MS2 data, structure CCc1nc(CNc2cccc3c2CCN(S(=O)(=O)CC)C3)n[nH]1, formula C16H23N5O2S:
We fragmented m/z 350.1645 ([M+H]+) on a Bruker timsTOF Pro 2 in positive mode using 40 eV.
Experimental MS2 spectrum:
{98.071 (100%) <C4H8N3+>, 147.092 (57%) <C9H11N2+>, 132.081 (38%) <C9H10N+>, 159.092 (35%) <C10H11N2+>, 110.071 (32%) <C5H8N3+>, 228.137 (27%), 241.145 (27%) <C14H17N4+>, 146.084 (23%) <C9H10N2+>, 144.081 (21%) <C10H10N+>, 130.065 (21%) <C9H8N+>, 160.098 (20%) <C10H12N2+>, 229.143 (18%) <C13H17N4+>, 131.072 (14%) <C9H9N+>, 227.129 (13%) <C13H15N4+>, 119.073 (13%) <C8H9N+>, 145.079 (13%), 350.163 (12%) <C16H24N5O2S+>, 240.137 (10%), 256.156 (10%) <C14H18N5+>, 120.081 (8%) <C8H10N+>}
